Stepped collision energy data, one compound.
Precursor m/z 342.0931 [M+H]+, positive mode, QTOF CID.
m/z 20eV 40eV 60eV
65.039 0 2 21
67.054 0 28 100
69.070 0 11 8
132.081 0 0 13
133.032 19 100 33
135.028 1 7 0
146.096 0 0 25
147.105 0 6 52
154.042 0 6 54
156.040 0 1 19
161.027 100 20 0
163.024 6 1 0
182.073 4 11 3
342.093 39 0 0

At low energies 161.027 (C6H9O3S+) dominates the spectrum; 67.054 (C5H7+) does so at high energies.
Molecular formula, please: C16H20ClNO3S
In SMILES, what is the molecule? Cc1ccc(Cl)c2c1N(C(=O)C1CCS(=O)(=O)CC1)CCC2
